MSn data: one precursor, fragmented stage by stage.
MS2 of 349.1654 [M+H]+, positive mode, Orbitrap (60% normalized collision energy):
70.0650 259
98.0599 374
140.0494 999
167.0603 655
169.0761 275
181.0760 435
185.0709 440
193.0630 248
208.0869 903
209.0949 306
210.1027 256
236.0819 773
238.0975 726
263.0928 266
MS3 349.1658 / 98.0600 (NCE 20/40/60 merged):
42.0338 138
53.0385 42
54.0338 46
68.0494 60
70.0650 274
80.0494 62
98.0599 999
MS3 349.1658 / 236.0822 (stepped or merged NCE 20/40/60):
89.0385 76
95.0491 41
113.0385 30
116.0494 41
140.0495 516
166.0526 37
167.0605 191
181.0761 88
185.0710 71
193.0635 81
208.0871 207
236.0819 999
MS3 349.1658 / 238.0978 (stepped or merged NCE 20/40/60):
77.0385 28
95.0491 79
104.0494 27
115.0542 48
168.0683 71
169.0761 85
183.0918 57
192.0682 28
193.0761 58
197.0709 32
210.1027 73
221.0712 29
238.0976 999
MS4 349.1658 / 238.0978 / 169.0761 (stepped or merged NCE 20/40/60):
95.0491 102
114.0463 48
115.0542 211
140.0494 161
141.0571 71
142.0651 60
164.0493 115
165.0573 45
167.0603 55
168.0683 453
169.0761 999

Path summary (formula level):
C20H21N4O2+, minus C15H13N3O gives C5H8NO+
C20H21N4O2+, minus C6H11NO gives C14H10N3O+
C20H21N4O2+, minus C6H9NO gives C14H12N3O+
Candidate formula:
C20H20N4O2
Proposed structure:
Cc1nn(-c2ccccc2)c2ncc(C(=O)N3CCOCC34CC4)cc12
